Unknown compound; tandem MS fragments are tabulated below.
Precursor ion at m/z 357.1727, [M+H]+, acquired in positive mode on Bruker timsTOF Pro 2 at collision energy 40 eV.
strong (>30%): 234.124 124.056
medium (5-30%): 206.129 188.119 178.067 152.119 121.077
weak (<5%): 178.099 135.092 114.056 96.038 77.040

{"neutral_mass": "356.1649", "formula": "C19H21FN4O2", "rdbe": "11", "smiles": "O=C(C1CC(=O)N(c2ccccc2F)C1)N1CCC(c2cn[nH]c2)CC1"}
